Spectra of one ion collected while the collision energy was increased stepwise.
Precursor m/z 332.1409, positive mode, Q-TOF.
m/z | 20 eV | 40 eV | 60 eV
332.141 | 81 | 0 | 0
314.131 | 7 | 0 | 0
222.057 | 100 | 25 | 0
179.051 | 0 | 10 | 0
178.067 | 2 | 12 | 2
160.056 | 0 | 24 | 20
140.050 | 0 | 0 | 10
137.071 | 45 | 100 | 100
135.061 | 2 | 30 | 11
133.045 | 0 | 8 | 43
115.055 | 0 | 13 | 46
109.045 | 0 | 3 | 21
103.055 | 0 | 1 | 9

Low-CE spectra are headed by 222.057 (C11H9FNO3+); high-CE spectra are headed by 137.071 (C7H9N2O+).
Question: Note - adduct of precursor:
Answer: [M+H]+
Question: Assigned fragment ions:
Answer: 222.057 C11H9FNO3+, 179.051 C10H8FO2+, 178.067 C10H9FNO+, 160.056 C10H7FN+, 137.071 C7H9N2O+, 135.061 C9H8F+, 133.045 C9H6F+, 115.055 C9H7+
Question: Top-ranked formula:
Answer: C17H18FN3O3
Question: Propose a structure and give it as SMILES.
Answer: c1(C(=O)O)ccc(F)c2c1CN(C(=O)c1c(C)nn(C)c1C)CC2
Question: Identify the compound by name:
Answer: 5-fluoro-2-(1,3,5-trimethyl-1H-pyrazole-4-carbonyl)-1,2,3,4-tetrahydroisoquinoline-8-carboxylic acid
